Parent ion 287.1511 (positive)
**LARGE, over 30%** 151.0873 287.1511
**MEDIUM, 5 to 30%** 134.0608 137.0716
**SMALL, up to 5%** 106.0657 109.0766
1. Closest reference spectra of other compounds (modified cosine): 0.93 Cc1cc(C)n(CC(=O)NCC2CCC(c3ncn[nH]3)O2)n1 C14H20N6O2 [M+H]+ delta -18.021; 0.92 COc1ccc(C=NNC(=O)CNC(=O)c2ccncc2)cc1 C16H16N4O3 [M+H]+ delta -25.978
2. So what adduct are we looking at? [M+H]+
3. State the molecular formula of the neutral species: C15H18N4O2
4. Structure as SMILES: Cc1ccc(C(=O)NC2(c3ncc[nH]3)CCOC2)nc1C
5. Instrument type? Bruker timsTOF Pro 2
6. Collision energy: 20 eV
7. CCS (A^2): 168.1
